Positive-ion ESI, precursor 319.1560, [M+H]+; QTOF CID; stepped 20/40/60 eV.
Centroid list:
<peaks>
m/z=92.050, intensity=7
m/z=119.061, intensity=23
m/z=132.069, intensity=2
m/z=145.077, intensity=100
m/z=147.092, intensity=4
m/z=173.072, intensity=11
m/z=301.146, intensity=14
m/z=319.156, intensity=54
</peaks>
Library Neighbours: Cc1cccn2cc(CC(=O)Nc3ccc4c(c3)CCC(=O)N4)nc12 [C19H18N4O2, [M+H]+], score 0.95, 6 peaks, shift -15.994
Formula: C19H18N4O
Neutral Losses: H2O (water) to 301.146
Smiles: Cc1cc2cc(NC(=O)Cc3cn4cccc(C)c4n3)ccc2[nH]1
